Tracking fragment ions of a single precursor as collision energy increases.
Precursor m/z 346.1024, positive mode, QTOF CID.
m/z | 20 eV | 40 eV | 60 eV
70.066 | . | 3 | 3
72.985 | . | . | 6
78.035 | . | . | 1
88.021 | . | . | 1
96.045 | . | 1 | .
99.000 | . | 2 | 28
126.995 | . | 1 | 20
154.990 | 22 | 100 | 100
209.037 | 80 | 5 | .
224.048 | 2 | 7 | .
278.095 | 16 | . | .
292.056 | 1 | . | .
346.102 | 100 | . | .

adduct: [M+H]+
formula: C16H18ClF2NO3
smiles: O=C(c1ccc(OC2CCC2)cc1Cl)N1CCC(OC(F)F)C1
